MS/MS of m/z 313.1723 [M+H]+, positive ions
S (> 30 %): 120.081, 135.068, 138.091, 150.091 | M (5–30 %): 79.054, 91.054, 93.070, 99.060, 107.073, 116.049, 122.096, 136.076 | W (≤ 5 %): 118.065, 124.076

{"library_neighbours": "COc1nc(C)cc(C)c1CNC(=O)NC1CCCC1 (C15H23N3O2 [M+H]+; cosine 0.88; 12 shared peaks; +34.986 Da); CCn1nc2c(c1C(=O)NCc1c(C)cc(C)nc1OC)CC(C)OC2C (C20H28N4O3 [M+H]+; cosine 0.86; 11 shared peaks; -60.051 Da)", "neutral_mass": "312.1649", "formula": "C16H22F2N2O2", "precursor_ion": "C16H23F2N2O2+", "smiles": "c1c(C)nc(OC)c(CNC(=O)C2CCC(F)(F)CC2)c1C", "instrument": "Orbitrap ID-X", "collision_energy": "NCE 60%"}
